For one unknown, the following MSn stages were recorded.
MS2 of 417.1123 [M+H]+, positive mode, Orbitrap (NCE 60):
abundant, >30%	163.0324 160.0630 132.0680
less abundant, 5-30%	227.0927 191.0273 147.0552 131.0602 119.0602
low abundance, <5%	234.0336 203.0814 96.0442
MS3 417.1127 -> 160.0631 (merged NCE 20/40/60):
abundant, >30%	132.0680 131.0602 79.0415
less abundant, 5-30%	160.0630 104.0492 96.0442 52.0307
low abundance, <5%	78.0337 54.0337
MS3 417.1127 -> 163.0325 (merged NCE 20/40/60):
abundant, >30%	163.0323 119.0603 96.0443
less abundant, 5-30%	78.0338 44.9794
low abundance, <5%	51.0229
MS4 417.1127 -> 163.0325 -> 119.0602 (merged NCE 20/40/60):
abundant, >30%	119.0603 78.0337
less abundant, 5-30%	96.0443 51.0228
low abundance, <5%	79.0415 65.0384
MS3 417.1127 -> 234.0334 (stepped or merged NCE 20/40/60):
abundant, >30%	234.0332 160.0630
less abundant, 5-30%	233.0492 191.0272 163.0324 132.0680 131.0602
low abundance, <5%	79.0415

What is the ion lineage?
C21H17N6O2S+ -(C12H9N4OS)-> C9H8N2O+
C21H17N6O2S+ -(C13H10N4O2)-> C8H7N2S+ -(CS)-> C7H7N2+
Q: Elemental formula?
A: C21H16N6O2S
Q: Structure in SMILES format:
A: Cc1ccc(-c2cc3c(=O)[nH]nc(SCc4cc(=O)n5ccccc5n4)n3n2)cc1
